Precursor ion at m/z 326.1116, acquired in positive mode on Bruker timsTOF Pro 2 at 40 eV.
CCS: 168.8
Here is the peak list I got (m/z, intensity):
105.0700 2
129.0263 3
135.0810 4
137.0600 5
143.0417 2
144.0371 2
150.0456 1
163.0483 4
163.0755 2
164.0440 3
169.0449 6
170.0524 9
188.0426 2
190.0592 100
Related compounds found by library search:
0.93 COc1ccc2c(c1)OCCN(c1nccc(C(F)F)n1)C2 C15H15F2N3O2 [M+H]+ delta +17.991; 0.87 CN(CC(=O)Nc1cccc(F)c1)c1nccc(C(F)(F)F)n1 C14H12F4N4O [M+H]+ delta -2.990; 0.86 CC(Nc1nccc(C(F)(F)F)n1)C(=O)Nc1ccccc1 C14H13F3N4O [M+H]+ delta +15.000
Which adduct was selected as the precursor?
[M+H]+
What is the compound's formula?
C15H14F3N3O2
Loss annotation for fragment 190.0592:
C8H8O2
What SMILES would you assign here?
COc1ccc2c(c1)OCCN(c1nccc(C(F)(F)F)n1)C2
